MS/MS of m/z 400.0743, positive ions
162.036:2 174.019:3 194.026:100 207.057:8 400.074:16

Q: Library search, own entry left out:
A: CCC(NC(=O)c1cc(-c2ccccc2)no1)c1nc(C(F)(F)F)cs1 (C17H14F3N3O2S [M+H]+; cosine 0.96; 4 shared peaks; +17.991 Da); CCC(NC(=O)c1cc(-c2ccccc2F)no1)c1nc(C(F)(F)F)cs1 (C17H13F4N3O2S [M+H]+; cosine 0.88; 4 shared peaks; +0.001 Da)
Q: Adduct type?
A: [M+H]+
Q: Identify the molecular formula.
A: C17H13F4N3O2S
Q: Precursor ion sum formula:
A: C17H14F4N3O2S+
Q: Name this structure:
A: 3-(3-fluorophenyl)-N-{1-[4-(trifluoromethyl)-1,3-thiazol-2-yl]propyl}-1,2-oxazole-5-carboxamide
Q: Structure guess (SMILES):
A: CCC(NC(=O)c1cc(-c2cccc(F)c2)no1)c1nc(C(F)(F)F)cs1
Q: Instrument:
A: Bruker timsTOF Pro 2
Q: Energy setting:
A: 20 eV
Q: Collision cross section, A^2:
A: 191.8
